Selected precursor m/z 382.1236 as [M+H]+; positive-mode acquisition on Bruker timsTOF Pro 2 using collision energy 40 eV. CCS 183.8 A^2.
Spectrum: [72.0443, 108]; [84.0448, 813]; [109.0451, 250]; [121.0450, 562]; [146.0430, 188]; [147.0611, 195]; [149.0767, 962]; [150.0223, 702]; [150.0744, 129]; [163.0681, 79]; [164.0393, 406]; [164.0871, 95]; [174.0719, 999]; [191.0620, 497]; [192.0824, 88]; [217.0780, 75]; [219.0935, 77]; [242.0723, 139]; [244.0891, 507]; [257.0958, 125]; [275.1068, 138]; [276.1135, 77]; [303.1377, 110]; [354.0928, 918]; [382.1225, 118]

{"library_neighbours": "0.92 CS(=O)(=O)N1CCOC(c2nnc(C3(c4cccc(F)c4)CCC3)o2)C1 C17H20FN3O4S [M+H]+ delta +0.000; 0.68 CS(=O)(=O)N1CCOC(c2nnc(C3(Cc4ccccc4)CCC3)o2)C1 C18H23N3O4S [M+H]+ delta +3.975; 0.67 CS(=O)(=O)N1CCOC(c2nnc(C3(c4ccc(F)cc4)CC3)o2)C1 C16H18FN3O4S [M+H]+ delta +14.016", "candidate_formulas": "C18H24NO4PS (-0.1 ppm), C17H20FN3O4S (+1.2 ppm), C13H19F3N5O3P (-3.8 ppm), C19H18F3NO4 (-6.5 ppm), C20H14F3N5 (-10.0 ppm); 126 CHNOPSFCl formulas within 10 ppm", "formula": "C17H20FN3O4S", "fragments": "354.0928 C15H17FN3O4S+; 244.0891 C13H11FN3O+; 191.0620 C10H8FN2O+; 164.0393 C5H10NO3S+; 150.0223 C4H8NO3S+; 149.0767 C10H10F+; 121.0450 C8H6F+; 84.0448 C4H6NO+", "groups": "sulfonamide, benzene ring, morpholine, aryl fluoride", "name": "2-{5-[1-(4-fluorophenyl)cyclobutyl]-1,3,4-oxadiazol-2-yl}-4-methanesulfonylmorpholine", "smiles": "C1C(c2nnc(C3(c4ccc(F)cc4)CCC3)o2)OCCN1S(C)(=O)=O"}
